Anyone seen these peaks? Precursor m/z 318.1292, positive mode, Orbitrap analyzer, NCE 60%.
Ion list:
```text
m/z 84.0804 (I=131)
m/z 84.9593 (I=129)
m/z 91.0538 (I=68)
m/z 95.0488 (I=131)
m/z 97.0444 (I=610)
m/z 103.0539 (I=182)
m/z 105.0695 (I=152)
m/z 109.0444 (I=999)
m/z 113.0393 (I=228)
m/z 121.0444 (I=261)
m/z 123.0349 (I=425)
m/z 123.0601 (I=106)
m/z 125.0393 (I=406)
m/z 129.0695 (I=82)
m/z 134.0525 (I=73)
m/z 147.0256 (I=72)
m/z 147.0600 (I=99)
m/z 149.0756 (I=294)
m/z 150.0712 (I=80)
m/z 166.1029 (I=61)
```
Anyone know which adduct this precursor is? [M+H]+
Monoisotopic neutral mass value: 317.1227
Ion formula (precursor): C18H18F2NO2+
Formula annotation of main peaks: 149.0756 C10H10F+; 125.0393 C7H6FO+; 121.0444 C8H6F+; 109.0444 C7H6F+; 97.0444 C6H6F+
Deduce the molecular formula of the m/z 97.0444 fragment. C6H6F+
Neutral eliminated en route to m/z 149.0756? C8H8FNO2
Any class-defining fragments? 109.0444 = fluorobenzyl
MolecularFormula: C18H17F2NO2
Double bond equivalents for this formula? 10
What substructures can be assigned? amide; benzene ring; aryl fluoride
Structure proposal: O=C(COc1ccc(F)cc1)NCC1(c2ccc(F)cc2)CC1
